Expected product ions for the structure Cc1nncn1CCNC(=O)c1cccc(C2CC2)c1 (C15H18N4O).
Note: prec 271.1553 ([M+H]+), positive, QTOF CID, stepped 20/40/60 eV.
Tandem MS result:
91.0547 / 20
115.0546 / 37
117.0702 / 14
145.0655 / 37
188.1079 / 100
CCS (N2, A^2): 169.8
